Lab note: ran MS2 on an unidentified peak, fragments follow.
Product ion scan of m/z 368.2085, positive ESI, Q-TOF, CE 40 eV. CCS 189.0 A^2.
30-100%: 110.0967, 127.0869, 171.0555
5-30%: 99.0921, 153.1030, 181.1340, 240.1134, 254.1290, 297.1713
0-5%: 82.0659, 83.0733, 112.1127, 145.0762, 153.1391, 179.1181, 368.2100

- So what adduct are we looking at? [M+H]+
- State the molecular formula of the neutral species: C20H25N5O2
- Functional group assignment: amide, lactam, tertiary amine, benzene ring, piperidine, pyrazole
- 2D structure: CN1CCC(N2CCC(NC(=O)c3ccnn3-c3ccccc3)CC2)C1=O
